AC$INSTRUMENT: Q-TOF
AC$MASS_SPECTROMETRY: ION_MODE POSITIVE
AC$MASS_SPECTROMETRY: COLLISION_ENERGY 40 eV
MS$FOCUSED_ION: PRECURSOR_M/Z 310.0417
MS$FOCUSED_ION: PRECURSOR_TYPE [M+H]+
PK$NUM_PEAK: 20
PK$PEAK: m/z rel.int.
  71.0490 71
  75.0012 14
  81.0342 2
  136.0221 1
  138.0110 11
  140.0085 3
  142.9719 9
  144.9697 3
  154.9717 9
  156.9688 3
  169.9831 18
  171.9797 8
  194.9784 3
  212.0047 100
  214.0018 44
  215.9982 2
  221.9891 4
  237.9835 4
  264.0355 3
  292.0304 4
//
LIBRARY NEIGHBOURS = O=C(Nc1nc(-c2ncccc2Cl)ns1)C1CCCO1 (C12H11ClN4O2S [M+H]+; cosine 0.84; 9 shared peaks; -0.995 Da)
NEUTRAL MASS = 309.0339
FORMULA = C13H12ClN3O2S
PRECURSOR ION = C13H13ClN3O2S+
FRAGMENTS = 292.0304 C13H11ClN3OS+, 237.9835 C9H5ClN3OS+, 221.9891 C9H5ClN3S+, 212.0047 C8H7ClN3S+, 71.0490 C4H7O+
GROUPS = amide, benzene ring, aryl chloride
SMILES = N(C(=O)C1CCCO1)c1nsc(-c2ccccc2Cl)n1
